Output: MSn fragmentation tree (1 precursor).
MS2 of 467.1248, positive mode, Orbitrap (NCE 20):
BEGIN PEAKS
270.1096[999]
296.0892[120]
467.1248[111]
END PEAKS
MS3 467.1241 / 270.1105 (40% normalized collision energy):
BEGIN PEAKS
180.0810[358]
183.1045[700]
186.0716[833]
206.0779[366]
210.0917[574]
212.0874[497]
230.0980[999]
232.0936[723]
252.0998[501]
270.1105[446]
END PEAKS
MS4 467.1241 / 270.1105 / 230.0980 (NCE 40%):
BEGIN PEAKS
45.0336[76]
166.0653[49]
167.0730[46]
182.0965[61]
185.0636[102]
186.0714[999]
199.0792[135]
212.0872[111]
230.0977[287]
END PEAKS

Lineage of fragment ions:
C22H22F3N2O4S+, minus C8H7NO3S gives C14H15F3NO+, minus F2H2 gives C14H13FNO+
- State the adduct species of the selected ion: [M+H]+
- Anyone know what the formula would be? C22H21F3N2O4S
- Which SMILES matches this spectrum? Cc1c(C(=O)Nc2ccc(S(C)(=O)=O)cc2)cn(CCO)c1-c1ccccc1C(F)(F)F
- Record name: Esaxerenone
